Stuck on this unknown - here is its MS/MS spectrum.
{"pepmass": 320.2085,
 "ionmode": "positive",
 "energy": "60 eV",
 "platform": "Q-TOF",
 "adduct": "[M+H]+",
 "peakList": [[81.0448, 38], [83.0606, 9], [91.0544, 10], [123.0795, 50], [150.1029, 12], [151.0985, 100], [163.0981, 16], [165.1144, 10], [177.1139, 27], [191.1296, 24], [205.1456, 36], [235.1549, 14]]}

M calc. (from [M+H]+): 320.2085 - 1.0073 = 319.2012 Da
Filtering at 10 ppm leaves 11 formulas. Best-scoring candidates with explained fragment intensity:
C16H25N5O2 +1.2 ppm, 100%
C14H30N3O3P -3.9 ppm, 90%
C15H29NO6 +5.4 ppm, 66%
C14H24F3N5 +8.9 ppm, 70%
With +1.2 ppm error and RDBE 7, C16H25N5O2 fits the fragments better than the alternatives.
Peak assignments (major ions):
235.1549 C12H19N4O+, loss of C4H7NO
205.1456 C11H17N4+, loss of C5H9NO2
191.1296 C10H15N4+, loss of C6H11NO2
177.1139 C9H13N4+, loss of C7H13NO2
163.0981 C8H11N4+, loss of C8H15NO2
151.0985 C7H11N4+, loss of C9H15NO2
123.0795 C8H11O+, loss of C8H15N5O
Structure: C1(C2CCN(c3cc(NC)nc(C)n3)CC2)OCCC1C(N)=O (C16H25N5O2).
